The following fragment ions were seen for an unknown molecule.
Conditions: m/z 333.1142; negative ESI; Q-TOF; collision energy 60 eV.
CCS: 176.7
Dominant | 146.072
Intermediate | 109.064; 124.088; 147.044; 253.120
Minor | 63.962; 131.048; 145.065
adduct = [M-H]-
formula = C14H18N6O2S
groups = aniline nitrogen, sulfonamide, pyridine, pyrazole
smiles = Cc1nn(C)c(NS(=O)(=O)c2cnc3c(c2)c(C)nn3C)c1C
